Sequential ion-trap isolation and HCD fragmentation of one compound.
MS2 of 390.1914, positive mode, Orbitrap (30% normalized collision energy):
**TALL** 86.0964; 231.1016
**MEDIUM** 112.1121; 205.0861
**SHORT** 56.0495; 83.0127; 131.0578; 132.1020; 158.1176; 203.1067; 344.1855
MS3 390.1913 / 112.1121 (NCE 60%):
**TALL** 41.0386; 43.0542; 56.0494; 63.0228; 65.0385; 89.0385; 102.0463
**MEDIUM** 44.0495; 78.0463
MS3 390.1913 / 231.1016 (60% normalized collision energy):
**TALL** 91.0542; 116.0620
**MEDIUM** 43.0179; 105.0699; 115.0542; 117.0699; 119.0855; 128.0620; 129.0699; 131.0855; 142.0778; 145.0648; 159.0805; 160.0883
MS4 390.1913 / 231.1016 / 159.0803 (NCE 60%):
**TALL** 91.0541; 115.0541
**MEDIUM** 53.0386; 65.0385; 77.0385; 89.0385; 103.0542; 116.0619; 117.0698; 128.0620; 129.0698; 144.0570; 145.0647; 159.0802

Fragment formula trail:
C21H28NO6+, minus C14H14O6 gives C7H14N+
C21H28NO6+, minus C7H13NO3 gives C14H15O3+, minus C3H4O2 gives C11H11O+
{"adduct": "[M+H]+", "formula": "C21H27NO6", "smiles": "Cc1c(C)c2ccc(OC(C)C(=O)NC(CC(C)C)C(=O)O)c(C)c2oc1=O"}
